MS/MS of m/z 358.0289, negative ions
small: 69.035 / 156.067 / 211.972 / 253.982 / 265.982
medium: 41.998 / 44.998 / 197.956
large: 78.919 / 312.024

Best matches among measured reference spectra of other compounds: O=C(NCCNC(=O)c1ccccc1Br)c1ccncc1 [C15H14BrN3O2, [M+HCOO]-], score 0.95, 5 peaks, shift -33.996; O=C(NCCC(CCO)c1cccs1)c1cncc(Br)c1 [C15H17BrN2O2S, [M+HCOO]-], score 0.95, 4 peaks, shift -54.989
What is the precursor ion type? [M+HCOO]-
Which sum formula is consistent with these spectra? C13H16BrNO3
For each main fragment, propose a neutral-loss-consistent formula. 312.024 C13H15BrNO3-; 197.956 C7H5BrNO-; 78.919 Br-; 41.998 CNO-
In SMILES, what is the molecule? O=C(NCC1(O)CCOCC1)c1cccc(Br)c1
Which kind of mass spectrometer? Orbitrap ID-X, MSn scans merged into one pseudo-MS2
CE: stepped or merged NCE 15/20/40/60
